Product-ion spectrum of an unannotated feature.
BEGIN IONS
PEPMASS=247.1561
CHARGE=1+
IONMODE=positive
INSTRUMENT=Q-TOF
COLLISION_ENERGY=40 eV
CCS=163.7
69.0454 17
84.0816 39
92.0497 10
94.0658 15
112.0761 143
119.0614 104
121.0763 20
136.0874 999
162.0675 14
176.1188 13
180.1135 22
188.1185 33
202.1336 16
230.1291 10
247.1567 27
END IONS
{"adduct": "[M+H]+", "neutral_mass": "246.1481", "precursor_ion": "C13H19N4O+", "fragments": "188.1185 C11H14N3+, 136.0874 C7H10N3+, 119.0614 C7H7N2+, 112.0761 C6H10NO+, 84.0816 C5H10N+", "diagnostic_ions": "84.0816 = tetrahydropyridinium (piperidine type)", "formula": "C13H18N4O", "rdbe": "7", "groups": "lactam, aniline nitrogen, pyrimidine", "smiles": "CC1NC(=O)CCC1Nc1ccnc(C2CC2)n1"}
